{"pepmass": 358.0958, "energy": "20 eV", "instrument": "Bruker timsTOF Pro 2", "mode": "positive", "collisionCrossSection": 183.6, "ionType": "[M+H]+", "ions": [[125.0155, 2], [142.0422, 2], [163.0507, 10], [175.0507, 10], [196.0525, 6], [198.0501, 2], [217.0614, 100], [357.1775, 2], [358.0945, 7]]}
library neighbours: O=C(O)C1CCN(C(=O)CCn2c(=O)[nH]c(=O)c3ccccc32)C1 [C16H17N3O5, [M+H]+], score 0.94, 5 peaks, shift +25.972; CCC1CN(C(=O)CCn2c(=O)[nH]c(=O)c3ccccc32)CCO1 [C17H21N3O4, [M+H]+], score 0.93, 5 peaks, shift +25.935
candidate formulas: C18H16ClN3O3 (+1.4 ppm), C16H12F5N3O (-4.3 ppm), C14H20N3O4PS (-7.5 ppm); 102 CHNOPSFCl formulas within 10 ppm
formula: C18H16ClN3O3
precursor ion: C18H17ClN3O3+
smiles: c1ccc2c(=O)[nH]n(CCC(=O)NCc3cccc(Cl)c3)c(=O)c2c1
